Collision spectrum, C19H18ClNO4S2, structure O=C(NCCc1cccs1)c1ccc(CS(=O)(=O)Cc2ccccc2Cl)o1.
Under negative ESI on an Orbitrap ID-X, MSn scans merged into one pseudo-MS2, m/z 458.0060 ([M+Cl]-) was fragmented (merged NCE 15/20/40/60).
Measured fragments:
44.998 100
57.034 4
73.066 8
108.082 6
125.016 17
154.087 20
180.067 4
422.031 5
